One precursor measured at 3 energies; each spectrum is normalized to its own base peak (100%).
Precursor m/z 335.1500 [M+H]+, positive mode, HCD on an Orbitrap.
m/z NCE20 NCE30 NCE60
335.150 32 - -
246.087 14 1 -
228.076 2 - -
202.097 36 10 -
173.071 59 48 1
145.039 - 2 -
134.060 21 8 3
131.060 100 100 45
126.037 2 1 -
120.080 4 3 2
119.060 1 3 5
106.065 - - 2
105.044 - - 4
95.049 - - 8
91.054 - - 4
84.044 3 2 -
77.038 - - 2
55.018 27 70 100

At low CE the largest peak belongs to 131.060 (C8H7N2+); by high CE, 55.018 (C3H3O+) is largest.
fragments	202.097 C11H12N3O+; 173.071 C10H9N2O+; 134.060 C8H8NO+; 131.060 C8H7N2+; 55.018 C3H3O+
formula	C19H18N4O2
smiles	C(=O)(Nc1ccccc1C)N1CC(c2nc(-c3ccccc3)no2)C1
